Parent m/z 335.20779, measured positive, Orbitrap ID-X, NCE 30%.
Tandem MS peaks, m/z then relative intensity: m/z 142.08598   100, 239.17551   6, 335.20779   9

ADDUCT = [M+H]+
FORMULA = C17H26N4O3
SMILES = C1CC(=O)N(CCN2CCCC(COc3ncccn3)C2)CCO1
